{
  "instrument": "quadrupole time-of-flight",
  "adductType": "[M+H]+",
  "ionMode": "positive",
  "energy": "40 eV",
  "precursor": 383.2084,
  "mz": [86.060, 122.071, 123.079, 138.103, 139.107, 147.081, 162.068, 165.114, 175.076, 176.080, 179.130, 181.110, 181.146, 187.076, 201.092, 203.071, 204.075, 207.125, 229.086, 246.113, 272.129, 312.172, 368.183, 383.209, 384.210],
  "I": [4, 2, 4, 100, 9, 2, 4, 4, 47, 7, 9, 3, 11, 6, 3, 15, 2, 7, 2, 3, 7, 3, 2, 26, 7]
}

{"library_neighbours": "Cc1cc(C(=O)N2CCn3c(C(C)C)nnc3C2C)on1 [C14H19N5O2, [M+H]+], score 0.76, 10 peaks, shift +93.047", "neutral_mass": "382.2005", "formula": "C21H26N4O3", "groups": "amide; methoxy; benzene ring; furan", "smiles": "c1(OC)ccc2c(CC(=O)N3CCn4c(C(C)C)nnc4C3C)coc2c1C"}
